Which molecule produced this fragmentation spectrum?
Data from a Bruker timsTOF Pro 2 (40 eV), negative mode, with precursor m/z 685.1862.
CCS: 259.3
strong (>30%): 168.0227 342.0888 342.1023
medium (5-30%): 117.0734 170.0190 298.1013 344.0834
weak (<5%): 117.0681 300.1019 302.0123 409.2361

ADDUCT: [2M-H]-
FORMULA: C19H18ClNO3
SMILES: Cc1c(Cl)cccc1C(=O)N1CC(C(=O)O)C(c2ccccc2)C1
